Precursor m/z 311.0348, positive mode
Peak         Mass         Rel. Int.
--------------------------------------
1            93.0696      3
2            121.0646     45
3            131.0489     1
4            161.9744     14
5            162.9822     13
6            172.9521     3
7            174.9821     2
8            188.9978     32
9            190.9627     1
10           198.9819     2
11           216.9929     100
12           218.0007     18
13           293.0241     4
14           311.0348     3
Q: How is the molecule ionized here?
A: [M+H]+
Q: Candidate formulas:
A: C14H12Cl2N2O2 (-0.2 ppm), C13H12ClN2O3P (+0.4 ppm), C13H6N6O2S (+0.7 ppm), C11H8FN4O4P (+2.6 ppm), C8H12ClF4N2O2P (+4.6 ppm); 49 CHNOPSFCl formulas within 5 ppm
Q: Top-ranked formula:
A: C14H12Cl2N2O2
Q: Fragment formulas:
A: 216.9929 C8H7Cl2N2O+; 188.9978 C7H7Cl2N2+; 162.9822 C5H5Cl2N2+; 161.9744 C8HClNO+; 121.0646 C8H9O+
Q: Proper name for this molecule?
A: N-(3,5-dichloro-2-pyridinyl)-2-phenoxypropanamide
Q: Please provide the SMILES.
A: CC(Oc1ccccc1)C(=O)Nc1ncc(Cl)cc1Cl
Q: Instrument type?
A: Orbitrap ID-X
Q: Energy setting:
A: 30% (normalized)
